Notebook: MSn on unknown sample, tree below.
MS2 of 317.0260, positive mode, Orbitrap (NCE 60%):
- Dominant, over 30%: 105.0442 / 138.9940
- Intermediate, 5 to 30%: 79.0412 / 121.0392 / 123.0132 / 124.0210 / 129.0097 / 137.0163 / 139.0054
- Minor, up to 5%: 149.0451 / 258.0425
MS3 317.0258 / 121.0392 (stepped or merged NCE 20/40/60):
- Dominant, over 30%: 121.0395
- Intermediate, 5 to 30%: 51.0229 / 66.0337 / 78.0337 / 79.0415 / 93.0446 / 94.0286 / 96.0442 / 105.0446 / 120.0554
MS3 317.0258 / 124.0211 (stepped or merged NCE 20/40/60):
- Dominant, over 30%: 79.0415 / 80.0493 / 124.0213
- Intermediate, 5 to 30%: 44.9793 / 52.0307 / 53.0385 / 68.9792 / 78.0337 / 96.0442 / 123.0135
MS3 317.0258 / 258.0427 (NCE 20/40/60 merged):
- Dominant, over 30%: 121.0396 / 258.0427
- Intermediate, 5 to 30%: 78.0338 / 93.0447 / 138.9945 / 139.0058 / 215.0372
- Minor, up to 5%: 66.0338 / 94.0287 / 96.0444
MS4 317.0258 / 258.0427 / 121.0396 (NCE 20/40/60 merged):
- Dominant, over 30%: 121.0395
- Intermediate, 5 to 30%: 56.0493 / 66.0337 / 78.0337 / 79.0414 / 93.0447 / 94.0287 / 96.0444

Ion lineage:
C14H10ClN4OS+, minus CHNS gives C13H9ClN3O+
What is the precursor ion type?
[M+H]+
Determine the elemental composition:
C14H9ClN4OS
Molecular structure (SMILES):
O=C(Nc1nnc(-c2cccnc2)s1)c1ccc(Cl)cc1
Exam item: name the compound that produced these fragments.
4-chloro-N-(5-pyridin-3-yl-1,3,4-thiadiazol-2-yl)benzamide
